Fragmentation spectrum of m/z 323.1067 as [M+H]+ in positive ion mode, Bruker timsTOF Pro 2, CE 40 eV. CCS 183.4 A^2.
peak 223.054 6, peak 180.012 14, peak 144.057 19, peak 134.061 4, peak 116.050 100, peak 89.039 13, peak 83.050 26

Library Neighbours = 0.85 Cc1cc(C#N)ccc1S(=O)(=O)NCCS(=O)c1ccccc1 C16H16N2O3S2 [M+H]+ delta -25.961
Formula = C15H18N2O4S
Smiles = Cc1cc(S(=O)(=O)N2CCOCC23CCOC3)ccc1C#N
Name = 4-{2,9-dioxa-6-azaspiro[4.5]decane-6-sulfonyl}-2-methylbenzonitrile
